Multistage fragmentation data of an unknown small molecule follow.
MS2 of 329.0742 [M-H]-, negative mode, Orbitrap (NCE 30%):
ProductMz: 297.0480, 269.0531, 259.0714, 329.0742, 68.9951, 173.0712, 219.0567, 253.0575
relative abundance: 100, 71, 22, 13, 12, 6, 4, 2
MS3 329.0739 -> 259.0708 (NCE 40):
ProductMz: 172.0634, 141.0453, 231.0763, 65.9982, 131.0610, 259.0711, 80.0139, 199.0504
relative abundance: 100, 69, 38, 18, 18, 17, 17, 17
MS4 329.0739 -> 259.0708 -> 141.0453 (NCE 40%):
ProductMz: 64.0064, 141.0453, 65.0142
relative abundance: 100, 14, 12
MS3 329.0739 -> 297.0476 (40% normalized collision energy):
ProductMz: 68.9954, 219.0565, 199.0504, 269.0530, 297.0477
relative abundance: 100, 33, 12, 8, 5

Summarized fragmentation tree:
C14H12F3N2O4- -(C3H2O2)-> C11H10F3N2O2- -(C2H5F3O2)-> C9H5N2-
C14H12F3N2O4- -(CH4O)-> C13H8F3N2O3-
{"formula": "C14H13F3N2O4", "class": "Organoheterocyclic compounds > Azoles > Pyrazoles", "smiles": "COC(=O)C(O)(c1c(C)[nH]n(-c2ccccc2)c1=O)C(F)(F)F"}
